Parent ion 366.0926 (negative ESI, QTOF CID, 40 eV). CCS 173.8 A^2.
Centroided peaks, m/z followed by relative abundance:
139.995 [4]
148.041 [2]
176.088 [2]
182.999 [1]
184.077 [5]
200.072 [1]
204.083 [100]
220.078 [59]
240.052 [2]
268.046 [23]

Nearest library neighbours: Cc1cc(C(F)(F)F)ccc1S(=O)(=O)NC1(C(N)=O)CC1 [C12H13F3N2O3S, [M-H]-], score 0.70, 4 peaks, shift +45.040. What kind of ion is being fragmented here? [M-H]-. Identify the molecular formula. C16H18FN3O4S. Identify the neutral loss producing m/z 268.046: C4H6N2O. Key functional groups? amide, lactam, sulfonamide, benzene ring, piperazine. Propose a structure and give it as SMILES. O=C1CN(S(=O)(=O)c2ccc(C(=O)N3CCC=C(F)C3)cc2)CCN1.
